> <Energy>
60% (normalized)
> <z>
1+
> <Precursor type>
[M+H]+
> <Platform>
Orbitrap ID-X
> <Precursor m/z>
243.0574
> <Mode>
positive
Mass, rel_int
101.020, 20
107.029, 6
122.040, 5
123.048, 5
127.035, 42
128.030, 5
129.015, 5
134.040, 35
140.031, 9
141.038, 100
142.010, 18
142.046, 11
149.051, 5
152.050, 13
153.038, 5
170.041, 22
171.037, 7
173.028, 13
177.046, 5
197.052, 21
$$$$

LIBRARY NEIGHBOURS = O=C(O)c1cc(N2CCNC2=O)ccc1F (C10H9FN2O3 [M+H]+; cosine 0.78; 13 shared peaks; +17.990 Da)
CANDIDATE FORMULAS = C10H8F2N2O3 (-0.7 ppm), C12H12ClFO2 (-3.6 ppm), C7H15ClN2O3S (+3.9 ppm), C13H7FN2O2 (+4.0 ppm); 12 CHNOPSFCl formulas within 5 ppm
FORMULA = C10H8F2N2O3
PRECURSOR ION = C10H9F2N2O3+
NAME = 2,4-difluoro-5-(2-oxoimidazolidin-1-yl)benzoic acid
SMILES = O=C(O)c1cc(N2CCNC2=O)c(F)cc1F
